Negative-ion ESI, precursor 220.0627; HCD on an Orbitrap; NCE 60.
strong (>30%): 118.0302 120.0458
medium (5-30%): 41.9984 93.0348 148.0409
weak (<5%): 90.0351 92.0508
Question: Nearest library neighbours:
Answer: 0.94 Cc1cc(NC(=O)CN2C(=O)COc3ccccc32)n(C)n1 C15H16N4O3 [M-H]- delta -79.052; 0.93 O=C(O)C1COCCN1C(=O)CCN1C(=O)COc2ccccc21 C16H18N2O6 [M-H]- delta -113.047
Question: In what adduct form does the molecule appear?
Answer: [M-H]-
Question: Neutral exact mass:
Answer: 221.0688
Question: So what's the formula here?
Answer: C11H11NO4
Question: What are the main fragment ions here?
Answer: 148.0409 C8H6NO2-; 120.0458 C7H6NO-; 118.0302 C7H4NO-; 93.0348 C6H5O-; 92.0508 C6H6N-; 41.9984 CNO-
Question: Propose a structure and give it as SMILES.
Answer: O=C(O)CCN1C(=O)COc2ccccc21
